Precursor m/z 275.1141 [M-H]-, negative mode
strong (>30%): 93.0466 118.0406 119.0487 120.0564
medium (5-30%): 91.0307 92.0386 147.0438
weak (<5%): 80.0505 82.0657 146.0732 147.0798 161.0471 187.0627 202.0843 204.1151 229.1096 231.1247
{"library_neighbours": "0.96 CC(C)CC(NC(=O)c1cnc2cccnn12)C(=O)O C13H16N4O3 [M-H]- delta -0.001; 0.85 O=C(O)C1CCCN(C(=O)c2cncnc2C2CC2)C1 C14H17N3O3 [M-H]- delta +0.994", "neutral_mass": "276.1222", "candidate_formulas": "C8H17ClN8O (0.0 ppm), C13H24O2S2 (-1.4 ppm), C13H16N4O3 (-3.1 ppm), C11H15F3N4O (+5.7 ppm); 18 CHNOPSFCl formulas within 10 ppm", "formula": "C13H16N4O3", "neutral_losses": "CO2 (carbon dioxide) to 231.1247", "groups": "carboxylic acid; amide; imidazole", "smiles": "CCCCC(NC(=O)c1cnc2cccnn12)C(=O)O", "instrument": "Bruker timsTOF Pro 2", "collision_energy": "40 eV", "ccs": "170.5"}
